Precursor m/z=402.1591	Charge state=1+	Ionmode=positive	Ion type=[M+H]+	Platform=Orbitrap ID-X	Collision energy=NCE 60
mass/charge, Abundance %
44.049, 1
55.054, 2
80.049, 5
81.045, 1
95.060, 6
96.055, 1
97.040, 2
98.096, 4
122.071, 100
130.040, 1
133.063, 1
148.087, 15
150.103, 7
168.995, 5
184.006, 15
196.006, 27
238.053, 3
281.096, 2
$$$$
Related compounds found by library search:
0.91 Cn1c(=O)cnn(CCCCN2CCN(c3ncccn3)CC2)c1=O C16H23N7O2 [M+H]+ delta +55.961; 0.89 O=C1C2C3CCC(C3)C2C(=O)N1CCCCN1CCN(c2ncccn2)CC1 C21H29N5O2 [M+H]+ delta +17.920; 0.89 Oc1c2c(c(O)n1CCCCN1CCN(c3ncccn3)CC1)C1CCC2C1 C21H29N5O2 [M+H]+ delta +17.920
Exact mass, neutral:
401.1522
Possible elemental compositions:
C19H23N5O3S (-0.8 ppm), C17H17F2N9O (-1.5 ppm), C18H27NO7S (+2.5 ppm); 59 CHNOPSFCl formulas within 5 ppm
Molecular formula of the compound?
C19H23N5O3S
What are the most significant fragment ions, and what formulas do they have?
196.006 C8H6NO3S+; 184.006 C7H6NO3S+; 168.995 C7H5O3S+; 150.103 C8H12N3+; 148.087 C8H10N3+; 122.071 C6H8N3+; 95.060 C5H7N2+; 80.049 C5H6N+
Compound:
Ipsapirone
Propose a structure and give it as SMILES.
C1CN(c2ncccn2)CCN1CCCCN1C(=O)c2ccccc2S1(=O)=O
